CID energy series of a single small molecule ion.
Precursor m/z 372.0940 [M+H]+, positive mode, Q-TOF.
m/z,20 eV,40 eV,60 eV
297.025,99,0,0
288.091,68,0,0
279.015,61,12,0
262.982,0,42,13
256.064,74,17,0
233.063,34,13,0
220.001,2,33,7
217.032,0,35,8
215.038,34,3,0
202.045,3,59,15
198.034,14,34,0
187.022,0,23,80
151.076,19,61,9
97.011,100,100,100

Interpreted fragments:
297.025 C13H13O4S2+, 288.091 C12H18NO5S+, 279.015 C13H11O3S2+, 262.982 C12H7O3S2+, 256.064 C11H14NO4S+, 215.038 C9H11O4S+, 97.011 C5H5S+
Top-ranked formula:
C16H21NO5S2
Which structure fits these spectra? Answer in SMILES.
COCCN(Cc1cccs1)S(=O)(=O)c1ccc(OC)c(OC)c1
